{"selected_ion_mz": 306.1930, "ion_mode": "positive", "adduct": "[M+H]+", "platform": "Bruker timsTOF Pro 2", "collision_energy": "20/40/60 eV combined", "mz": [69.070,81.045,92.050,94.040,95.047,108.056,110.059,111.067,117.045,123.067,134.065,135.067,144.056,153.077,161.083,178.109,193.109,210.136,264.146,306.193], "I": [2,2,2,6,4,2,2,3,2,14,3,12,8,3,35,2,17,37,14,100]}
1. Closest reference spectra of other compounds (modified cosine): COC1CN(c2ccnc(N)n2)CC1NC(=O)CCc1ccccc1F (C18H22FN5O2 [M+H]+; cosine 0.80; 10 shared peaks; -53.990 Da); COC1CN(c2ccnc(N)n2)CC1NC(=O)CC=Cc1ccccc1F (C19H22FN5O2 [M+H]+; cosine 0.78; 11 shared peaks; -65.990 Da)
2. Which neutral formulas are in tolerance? C15H23N5O2 (+1.8 ppm), C15H31NOS2 (+3.3 ppm), C10H23F4N5O (+6.1 ppm); 10 CHNOPSFCl formulas within 10 ppm
3. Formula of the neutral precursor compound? C15H23N5O2
4. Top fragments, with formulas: 264.146 C12H18N5O2+; 210.136 C9H16N5O+; 193.109 C9H13N4O+; 161.083 C8H9N4+; 123.067 C5H7N4+
5. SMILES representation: COC1CN(c2ccnc(N)n2)CC1NC(=O)C1CC(C)C1
